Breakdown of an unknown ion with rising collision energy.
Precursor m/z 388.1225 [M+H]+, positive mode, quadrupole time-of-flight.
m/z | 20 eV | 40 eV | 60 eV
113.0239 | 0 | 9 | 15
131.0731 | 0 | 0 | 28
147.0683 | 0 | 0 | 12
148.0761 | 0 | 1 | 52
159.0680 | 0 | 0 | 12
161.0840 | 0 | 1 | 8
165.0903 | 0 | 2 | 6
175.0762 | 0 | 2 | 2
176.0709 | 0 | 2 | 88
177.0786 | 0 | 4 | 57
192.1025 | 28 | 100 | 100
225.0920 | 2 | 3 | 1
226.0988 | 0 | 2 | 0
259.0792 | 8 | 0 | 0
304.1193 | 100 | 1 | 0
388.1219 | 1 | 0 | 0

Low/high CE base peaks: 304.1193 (C16H18NO5+) / 192.1025 (C11H14NO2+).
Peak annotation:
304.1193 C16H18NO5+; 192.1025 C11H14NO2+; 177.0786 C10H11NO2+; 176.0709 C10H10NO2+; 159.0680 C10H9NO+; 148.0761 C9H10NO+; 147.0683 C9H9NO+; 131.0731 C9H9N+
Top-ranked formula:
C20H21NO5S
Give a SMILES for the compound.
COc1cc2c(cc1OC)C(c1cccs1)N(C(=O)C1CC1C(=O)O)CC2
